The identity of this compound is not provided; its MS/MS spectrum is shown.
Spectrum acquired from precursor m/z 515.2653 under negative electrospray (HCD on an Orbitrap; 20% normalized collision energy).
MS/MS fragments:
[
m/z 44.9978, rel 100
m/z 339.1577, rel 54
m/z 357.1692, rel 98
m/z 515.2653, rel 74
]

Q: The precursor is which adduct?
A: [M+HCOO]-
Q: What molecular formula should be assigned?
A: C28H38O6
Q: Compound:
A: Desisobutyrylciclesonide
Q: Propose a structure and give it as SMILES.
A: CC12C=CC(=O)C=C1CCC1C2C(O)CC2(C)C1CC1OC(C3CCCCC3)OC12C(=O)CO
